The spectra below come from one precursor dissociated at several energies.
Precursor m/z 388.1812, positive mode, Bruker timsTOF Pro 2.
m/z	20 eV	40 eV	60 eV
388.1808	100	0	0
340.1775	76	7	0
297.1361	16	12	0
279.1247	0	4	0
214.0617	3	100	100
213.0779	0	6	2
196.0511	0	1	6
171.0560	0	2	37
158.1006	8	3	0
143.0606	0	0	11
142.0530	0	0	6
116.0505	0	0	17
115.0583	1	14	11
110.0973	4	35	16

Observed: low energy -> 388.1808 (C19H26N5O2S+) base peak; high energy -> 214.0617 (C11H8N3O2+) base peak.
Note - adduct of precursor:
[M+H]+
Write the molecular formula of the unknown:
C19H25N5O2S
Enter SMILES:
c1ccc(-n2nc(C(=O)NCC3(SC)CCN(C)CC3)cc2C(N)=O)cc1
